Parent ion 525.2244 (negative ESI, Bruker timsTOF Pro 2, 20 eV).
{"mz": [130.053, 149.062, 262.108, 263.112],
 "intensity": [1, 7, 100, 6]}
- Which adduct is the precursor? [2M-H]-
- Which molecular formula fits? C14H17NO4
- MS2 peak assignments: 262.108 C14H16NO4-
- Structure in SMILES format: O=C(O)C1COCCN1C(=O)CCc1ccccc1
